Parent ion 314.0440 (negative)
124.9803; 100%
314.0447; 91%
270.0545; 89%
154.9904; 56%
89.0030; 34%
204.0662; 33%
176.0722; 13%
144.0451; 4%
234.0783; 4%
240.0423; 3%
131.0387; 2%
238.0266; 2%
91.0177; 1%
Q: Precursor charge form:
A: [M-H]-
Q: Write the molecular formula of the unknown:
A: C13H14ClNO6
Q: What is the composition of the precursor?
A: C13H13ClNO6-
Q: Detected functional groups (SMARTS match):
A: carboxylic acid, amide, methoxy, benzene ring, aryl chloride
Q: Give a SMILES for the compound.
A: COCCC(NC(=O)c1cc(Cl)c2c(c1)OCO2)C(=O)O
Q: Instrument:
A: Bruker timsTOF Pro 2
Q: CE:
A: 20/40/60 eV combined
Q: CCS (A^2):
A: 176.2
